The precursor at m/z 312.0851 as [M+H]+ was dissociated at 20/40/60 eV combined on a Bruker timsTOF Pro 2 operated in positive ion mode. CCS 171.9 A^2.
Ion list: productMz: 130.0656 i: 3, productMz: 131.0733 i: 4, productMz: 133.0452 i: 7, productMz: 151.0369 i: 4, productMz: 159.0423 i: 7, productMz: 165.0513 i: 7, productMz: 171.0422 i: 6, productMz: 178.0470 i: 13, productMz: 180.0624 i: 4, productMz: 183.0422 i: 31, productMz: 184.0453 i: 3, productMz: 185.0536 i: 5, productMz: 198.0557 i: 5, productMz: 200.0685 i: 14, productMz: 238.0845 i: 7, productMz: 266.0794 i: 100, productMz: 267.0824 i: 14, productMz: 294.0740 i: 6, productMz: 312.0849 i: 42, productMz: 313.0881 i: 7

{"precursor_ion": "C15H13F3NO3+", "neutral_losses": "CH2O2 (formic acid (or H2O + CO)) to 266.0794", "formula": "C15H12F3NO3", "rdbe": "9", "smiles": "O=C(O)C1(C(=O)NCC#Cc2ccc(C(F)(F)F)cc2)CC1"}
